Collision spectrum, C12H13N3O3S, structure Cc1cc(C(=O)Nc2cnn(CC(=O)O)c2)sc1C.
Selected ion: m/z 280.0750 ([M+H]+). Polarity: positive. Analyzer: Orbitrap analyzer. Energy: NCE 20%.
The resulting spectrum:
strong (>30%): 280.0754 234.0699 139.0213
medium (5-30%): 113.0419
weak (<5%): 168.0404
